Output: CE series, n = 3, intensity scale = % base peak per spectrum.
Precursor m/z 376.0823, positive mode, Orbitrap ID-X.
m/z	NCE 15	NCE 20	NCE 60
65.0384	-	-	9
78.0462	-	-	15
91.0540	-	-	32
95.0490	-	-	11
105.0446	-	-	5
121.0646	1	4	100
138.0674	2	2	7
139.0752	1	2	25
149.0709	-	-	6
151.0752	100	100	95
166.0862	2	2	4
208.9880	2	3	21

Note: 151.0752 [C9H11O2+] is the top peak at low CE, replaced by 121.0646 [C8H9O+] once the energy is high.
Which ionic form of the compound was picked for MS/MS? [M+H]+. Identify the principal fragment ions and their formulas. 208.9880 C7H4F3O2S+; 151.0752 C9H11O2+; 139.0752 C8H11O2+; 121.0646 C8H9O+; 95.0490 C6H7O+; 91.0540 C7H7+; 78.0462 C6H6+. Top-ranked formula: C16H16F3NO4S. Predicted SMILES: COc1ccc(CN[S+]([O-])c2ccc(OC(F)(F)F)cc2)c(OC)c1.
